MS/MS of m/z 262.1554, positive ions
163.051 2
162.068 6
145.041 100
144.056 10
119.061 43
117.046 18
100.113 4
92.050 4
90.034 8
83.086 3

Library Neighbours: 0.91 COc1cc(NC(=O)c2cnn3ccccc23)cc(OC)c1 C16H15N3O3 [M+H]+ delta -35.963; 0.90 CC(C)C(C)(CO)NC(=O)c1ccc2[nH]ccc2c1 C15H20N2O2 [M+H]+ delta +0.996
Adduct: [M+H]+
Formula: C14H19N3O2
Precursor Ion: C14H20N3O2+
Fragments: 162.068 C8H8N3O+, 145.041 C8H5N2O+, 144.056 C8H6N3+, 119.061 C7H7N2+, 117.046 C7H5N2+
Groups: amide; alcohol; benzene ring; imidazole
Smiles: CC(C)CC(CO)NC(=O)c1nc2ccccc2[nH]1
Name: N-(1-hydroxy-4-methylpentan-2-yl)-1H-1,3-benzodiazole-2-carboxamide
Instrument: Bruker timsTOF Pro 2
Collision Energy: 40 eV
Ccs: 162.2
